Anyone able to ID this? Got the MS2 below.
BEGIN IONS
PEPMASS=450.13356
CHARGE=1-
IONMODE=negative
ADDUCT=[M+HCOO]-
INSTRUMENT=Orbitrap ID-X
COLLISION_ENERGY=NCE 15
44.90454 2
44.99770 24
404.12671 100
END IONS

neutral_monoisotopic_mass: 405.1356
State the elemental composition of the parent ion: C23H21ClN5O3-
Identify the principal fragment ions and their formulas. 404.12671 C22H19ClN5O-
Calculated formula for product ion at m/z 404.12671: C22H19ClN5O-
Which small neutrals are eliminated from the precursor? CH2O2 (formic acid from the adduct) to 404.12671
Formula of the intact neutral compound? C22H20ClN5O
What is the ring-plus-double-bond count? 15
Classification: Diazinanes / Piperazines
Substructures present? lactam; tertiary amine; nitrile; benzene ring; piperazine; imidazole; aryl chloride
Compound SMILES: N#Cc1ccc(Cn2cncc2CN2CCN(c3cccc(Cl)c3)C(=O)C2)cc1
